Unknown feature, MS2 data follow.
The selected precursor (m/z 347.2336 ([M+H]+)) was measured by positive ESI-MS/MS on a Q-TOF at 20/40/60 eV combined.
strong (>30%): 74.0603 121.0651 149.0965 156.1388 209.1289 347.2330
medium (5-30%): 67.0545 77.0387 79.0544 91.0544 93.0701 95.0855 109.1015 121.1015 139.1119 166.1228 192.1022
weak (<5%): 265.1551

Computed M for [M+H]+: 347.2336 - 1.0073 = 346.2263
Within 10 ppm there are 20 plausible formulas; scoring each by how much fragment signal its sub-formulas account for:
C20H30N2O3 +2.0 ppm, 100%
C14H31N6O2P +4.9 ppm, 98%
C13H27FN8O2 +6.4 ppm, 98%
Highest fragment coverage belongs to C20H30N2O3, which deviates by +2.0 ppm and has RDBE 7.
Which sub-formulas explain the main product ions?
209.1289 C11H17N2O2+, loss of C9H14O
156.1388 C9H18NO+, loss of C11H13NO2
149.0965 C10H13O+, loss of C10H18N2O2
121.0651 C8H9O+, loss of C12H22N2O2
95.0855 C7H11+, loss of C13H20N2O3
93.0701 C7H9+, loss of C13H22N2O3
74.0603 C3H8NO+, loss of C17H23NO2
Substructures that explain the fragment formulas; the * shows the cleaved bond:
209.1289 *NC(=O)NC(C)Cc1cccc(OC)c1
156.1388 *NC1CCOC2(CCCC2)C1
149.0965 *C(C)Cc1cccc(OC)c1
121.0651 *Cc1cccc(OC)c1
Our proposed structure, COc1cccc(CC(C)NC(=O)NC2CCOC3(CCCC3)C2)c1, matches the formula C20H30N2O3.
